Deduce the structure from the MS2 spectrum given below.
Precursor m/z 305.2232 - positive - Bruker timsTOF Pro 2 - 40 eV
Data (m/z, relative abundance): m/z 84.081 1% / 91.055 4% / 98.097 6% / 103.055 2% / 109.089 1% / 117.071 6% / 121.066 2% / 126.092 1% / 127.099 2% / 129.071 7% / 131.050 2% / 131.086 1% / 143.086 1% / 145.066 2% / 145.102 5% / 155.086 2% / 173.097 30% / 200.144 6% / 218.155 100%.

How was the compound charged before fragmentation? [M+H]+
Based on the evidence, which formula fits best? C18H28N2O2
Connectivity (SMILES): CCNC(=O)CCN1CCCC(CO)(Cc2ccccc2)C1
